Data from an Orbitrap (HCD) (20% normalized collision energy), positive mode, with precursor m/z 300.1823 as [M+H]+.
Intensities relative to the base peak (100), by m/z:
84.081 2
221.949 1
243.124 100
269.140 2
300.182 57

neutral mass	299.1746
candidate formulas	C8H23ClFN9 (+0.4 ppm), C16H21N5O (+1.4 ppm), C14H26N3O2P (-4.1 ppm); 8 CHNOPSFCl formulas within 5 ppm
formula	C16H21N5O
smiles	CN1CCN(c2ccc(-c3noc(CC4CC4)n3)cn2)CC1
